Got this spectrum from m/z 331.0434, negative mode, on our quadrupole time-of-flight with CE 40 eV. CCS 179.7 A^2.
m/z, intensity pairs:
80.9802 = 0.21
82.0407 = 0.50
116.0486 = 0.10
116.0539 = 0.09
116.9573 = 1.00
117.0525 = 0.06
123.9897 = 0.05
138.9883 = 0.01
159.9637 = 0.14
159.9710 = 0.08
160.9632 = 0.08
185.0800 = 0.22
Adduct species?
[M-H]-
Anyone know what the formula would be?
C15H13ClN4OS
What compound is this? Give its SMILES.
Cc1nc(C(NC(=O)c2ccc(Cl)s2)c2ccccc2)n[nH]1
